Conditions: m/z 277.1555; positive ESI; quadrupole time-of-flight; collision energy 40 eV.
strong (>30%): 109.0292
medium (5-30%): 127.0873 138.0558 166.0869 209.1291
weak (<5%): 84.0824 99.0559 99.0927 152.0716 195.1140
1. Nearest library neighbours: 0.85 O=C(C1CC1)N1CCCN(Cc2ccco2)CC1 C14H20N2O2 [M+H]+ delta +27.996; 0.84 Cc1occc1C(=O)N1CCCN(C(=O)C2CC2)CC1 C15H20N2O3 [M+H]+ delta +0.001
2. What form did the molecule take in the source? [M+H]+
3. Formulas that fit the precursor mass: C15H20N2O3 (+3.0 ppm), C13H17FN6 (-6.0 ppm), C15H23ClF2 (+9.4 ppm); 14 CHNOPSFCl formulas within 10 ppm
4. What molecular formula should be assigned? C15H20N2O3
5. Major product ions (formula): 166.0869 C9H12NO2+; 127.0873 C6H11N2O+; 109.0292 C6H5O2+
6. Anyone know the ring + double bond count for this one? 7
7. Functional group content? amide; furan
8. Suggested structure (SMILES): Cc1ccoc1C(=O)N1CCCN(C(=O)C2CC2)CC1
